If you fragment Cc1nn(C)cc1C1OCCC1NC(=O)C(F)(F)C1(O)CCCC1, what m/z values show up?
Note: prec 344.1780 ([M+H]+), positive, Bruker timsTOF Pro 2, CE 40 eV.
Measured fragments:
97.0450|52 97.0764|100 109.0763|64 117.0514|86 125.0403|51 137.0714|60 140.0513|46 147.0921|69 154.0670|46 162.0971|40 165.1028|58 182.0620|49 182.0981|85 190.0944|47 210.0936|73 230.0998|72.
CCS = 180.1
